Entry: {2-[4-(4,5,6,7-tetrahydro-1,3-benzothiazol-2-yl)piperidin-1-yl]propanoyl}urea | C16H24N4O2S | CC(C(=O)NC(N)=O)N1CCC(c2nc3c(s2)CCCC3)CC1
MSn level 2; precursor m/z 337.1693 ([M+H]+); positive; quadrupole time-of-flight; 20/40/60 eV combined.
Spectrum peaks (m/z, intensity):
Strong (>30%) at m/z 192.0846 [C11H14NS+],249.1423 [C14H21N2S+],320.1427 [C16H22N3O2S+].
Medium (5-30%) at m/z 110.0969 [C7H12N+],164.0530 [C9H10NS+],177.0609 [C10H11NS+],178.0694 [C10H12NS+],180.0848 [C10H14NS+],206.1006 [C12H16NS+],294.1651 [C15H24N3OS+].
Weak (<5%) at m/z 191.0766 [C11H13NS+],337.1708 [C16H25N4O2S+].
